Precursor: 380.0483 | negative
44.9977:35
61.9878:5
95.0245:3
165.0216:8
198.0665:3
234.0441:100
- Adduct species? [M+HCOO]-
- Neutral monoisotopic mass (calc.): 335.0495
- Proposed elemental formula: C15H14ClN3O2S
- Structural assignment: N(Cc1ccccc1Cl)C(=O)CC1CSc2nccc(=O)n21
- MS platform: Orbitrap ID-X
- Which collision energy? stepped or merged NCE 15/20/60
